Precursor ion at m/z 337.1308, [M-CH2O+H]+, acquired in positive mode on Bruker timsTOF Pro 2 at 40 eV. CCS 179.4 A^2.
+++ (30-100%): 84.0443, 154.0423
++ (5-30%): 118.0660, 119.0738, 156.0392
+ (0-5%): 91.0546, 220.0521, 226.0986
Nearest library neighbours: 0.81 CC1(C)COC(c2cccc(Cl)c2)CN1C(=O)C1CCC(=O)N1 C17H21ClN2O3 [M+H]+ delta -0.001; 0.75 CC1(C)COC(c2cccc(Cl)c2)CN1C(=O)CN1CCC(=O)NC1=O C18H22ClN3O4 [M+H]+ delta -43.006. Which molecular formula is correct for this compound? C19H18N4O4. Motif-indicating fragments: 91.0546 = benzyl/tropylium. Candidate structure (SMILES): CC(NC(=O)CCc1nc(-c2ccccn2)no1)c1ccc2c(c1)OCO2.
